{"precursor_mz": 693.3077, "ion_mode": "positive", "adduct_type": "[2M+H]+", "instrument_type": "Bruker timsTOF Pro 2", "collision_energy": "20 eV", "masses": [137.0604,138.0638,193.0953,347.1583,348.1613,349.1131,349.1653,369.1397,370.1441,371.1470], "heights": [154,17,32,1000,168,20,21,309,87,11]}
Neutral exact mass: 346.1504
Give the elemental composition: C16H21F3N2O3
Contained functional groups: amide; piperidine; furan; trifluoromethyl
Structure, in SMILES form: CCCc1occc1C(=O)N1CC(NC(C)=O)CCC1C(F)(F)F
